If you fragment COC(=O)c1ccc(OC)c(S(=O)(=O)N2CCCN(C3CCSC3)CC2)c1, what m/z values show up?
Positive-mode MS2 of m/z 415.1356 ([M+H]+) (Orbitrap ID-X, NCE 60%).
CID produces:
44.979|14.0 "CHS+", 53.038|3.5 "C4H5+", 58.995|3.6 "C2H3S+", 85.010|6.9 "C4H5S+", 87.026|100.0 "C4H7S+", 91.054|3.6 "C7H7+", 99.091|2.7 "C5H11N2+"
